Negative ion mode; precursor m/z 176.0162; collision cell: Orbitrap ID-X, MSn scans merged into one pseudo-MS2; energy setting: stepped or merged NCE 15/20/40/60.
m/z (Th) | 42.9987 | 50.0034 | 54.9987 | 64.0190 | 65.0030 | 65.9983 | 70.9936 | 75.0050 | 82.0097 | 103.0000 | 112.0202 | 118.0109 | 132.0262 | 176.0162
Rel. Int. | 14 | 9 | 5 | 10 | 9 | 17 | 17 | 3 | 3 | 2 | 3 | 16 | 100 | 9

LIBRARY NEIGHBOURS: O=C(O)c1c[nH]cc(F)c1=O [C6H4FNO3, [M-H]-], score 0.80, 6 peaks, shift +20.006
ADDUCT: [M-H]-
NEUTRAL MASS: 177.0237
CANDIDATE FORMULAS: C6H5F2NO3 (-1.5 ppm), C9H4FNO2 (+4.9 ppm)
FORMULA: C6H5F2NO3
NEUTRAL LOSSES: CO2 (carbon dioxide) to 132.0262
GROUPS: carboxylic acid
SMILES: Cc1noc(C(F)F)c1C(=O)O
